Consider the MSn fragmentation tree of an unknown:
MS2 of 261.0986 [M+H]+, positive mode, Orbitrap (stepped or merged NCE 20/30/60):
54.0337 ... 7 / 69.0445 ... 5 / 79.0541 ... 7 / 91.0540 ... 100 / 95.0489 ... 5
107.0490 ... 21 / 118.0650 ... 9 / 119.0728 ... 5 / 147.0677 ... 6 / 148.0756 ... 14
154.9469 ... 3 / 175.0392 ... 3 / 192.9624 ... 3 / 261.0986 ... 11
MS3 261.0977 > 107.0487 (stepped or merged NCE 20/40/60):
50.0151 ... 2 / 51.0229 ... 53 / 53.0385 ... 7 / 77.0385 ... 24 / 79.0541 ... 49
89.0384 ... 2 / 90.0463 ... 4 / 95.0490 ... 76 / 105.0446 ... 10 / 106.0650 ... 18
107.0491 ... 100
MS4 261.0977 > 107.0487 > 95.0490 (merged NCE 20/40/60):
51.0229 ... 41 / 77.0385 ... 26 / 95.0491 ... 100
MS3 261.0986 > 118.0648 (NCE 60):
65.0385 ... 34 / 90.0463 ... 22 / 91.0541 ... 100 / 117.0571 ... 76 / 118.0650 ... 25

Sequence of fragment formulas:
C12H13N4O3+ -(C4H5N3O3)-> C8H8N+
FORMULA	C12H12N4O3
NAME	Benznidazole
SMILES	O=C(Cn1ccnc1[N+](=O)[O-])NCc1ccccc1
